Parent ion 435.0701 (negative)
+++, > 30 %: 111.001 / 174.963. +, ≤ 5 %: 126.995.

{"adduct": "[M-H]-", "formula": "C19H18ClFN4O3S", "fragments": "174.963 C6H4ClO2S-, 111.001 C6H4Cl-", "smiles": "O=C(CCCS(=O)(=O)c1ccc(Cl)cc1)Nc1ncn(Cc2cccc(F)c2)n1", "instrument": "Bruker timsTOF Pro 2", "collision_energy": "40 eV", "ccs": "201.5"}
